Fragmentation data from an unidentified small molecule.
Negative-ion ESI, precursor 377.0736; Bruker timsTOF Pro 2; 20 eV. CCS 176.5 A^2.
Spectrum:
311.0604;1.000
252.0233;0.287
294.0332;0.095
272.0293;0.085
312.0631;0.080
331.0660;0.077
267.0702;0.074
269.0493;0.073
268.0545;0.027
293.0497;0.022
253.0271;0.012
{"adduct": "[M+HCOO]-", "neutral_mass": "332.0739", "precursor_ion": "C15H16ClF2N2O5-", "formula": "C14H15ClF2N2O3", "smiles": "N1(C(=O)c2ccc(F)c(Cl)c2F)CCCC(O)(CC(N)=O)C1"}
